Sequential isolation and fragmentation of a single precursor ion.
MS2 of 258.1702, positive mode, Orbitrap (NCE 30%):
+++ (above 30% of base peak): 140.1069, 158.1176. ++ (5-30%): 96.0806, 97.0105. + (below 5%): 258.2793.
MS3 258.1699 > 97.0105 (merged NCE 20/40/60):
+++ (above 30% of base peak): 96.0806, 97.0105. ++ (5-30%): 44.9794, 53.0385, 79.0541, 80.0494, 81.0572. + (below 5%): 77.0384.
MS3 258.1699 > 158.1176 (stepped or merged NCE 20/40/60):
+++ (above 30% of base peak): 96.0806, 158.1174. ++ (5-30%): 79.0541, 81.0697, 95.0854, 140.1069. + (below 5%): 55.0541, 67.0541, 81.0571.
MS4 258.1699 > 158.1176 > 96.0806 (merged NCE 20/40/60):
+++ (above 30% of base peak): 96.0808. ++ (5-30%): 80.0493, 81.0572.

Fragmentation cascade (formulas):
C13H24NO4+ -(C5H8O2)-> C8H16NO2+ -(C2H6O2)-> C6H10N+
The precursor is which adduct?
[M+H]+
Formula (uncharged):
C13H23NO4
Structure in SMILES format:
CC(C)(C)OC(=O)N1CCCC(CCC(=O)O)C1
